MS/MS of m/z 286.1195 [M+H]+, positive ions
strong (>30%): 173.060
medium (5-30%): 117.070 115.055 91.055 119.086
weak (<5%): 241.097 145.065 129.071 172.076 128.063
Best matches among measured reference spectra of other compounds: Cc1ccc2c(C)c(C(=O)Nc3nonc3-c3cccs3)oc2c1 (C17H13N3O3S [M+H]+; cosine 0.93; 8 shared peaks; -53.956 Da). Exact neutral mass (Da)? 285.1113. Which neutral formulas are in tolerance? C8H21ClN5O2P (+0.3 ppm), C7H17ClFN7O2 (+2.1 ppm), C15H15N3O3 (+3.1 ppm), C10H24ClN3S2 (+7.7 ppm); 28 CHNOPSFCl formulas within 10 ppm. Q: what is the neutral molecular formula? C15H15N3O3. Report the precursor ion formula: C15H16N3O3+. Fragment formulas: 173.060 C11H9O2+; 117.070 C9H9+; 115.055 C9H7+. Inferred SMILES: CCc1nonc1NC(=O)c1oc2ccc(C)cc2c1C. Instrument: Bruker timsTOF Pro 2. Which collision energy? 40 eV.
